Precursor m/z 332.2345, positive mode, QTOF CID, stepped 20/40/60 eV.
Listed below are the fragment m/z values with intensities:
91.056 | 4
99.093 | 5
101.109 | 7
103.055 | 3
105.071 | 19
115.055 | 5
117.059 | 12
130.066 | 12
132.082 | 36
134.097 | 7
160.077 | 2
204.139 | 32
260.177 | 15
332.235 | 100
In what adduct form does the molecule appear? [M+H]+
What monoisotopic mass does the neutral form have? 331.2260
Report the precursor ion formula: C19H30N3O2+
Peak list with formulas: 204.139 C13H18NO+, 132.082 C9H10N+, 105.071 C8H9+
Write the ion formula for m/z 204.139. C13H18NO+
For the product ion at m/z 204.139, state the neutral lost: C6H12N2O
Which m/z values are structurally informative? 91.056 = benzyl/tropylium
What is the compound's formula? C19H29N3O2
How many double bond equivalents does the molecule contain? 7
Detected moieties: amide; tertiary amine; benzene ring; piperazine; morpholine
Which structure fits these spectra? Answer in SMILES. CN1CCN(C(=O)CN2CC(c3ccccc3)OCC2(C)C)CC1
